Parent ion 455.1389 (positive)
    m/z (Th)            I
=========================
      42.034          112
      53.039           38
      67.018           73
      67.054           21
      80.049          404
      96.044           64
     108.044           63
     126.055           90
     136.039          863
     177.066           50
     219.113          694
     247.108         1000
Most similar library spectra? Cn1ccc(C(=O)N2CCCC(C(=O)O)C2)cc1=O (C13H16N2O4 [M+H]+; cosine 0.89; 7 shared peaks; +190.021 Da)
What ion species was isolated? [M+H]+
Exact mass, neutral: 454.1311
State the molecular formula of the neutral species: C22H22N4O5S
What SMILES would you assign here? Cn1ccc(C(=O)N2CCCCC2C(=O)Nc2nc3cc4c(cc3s2)OCCO4)cc1=O
Which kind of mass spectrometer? Orbitrap ID-X, MSn scans merged into one pseudo-MS2
Which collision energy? NCE 15/20/40/60 merged
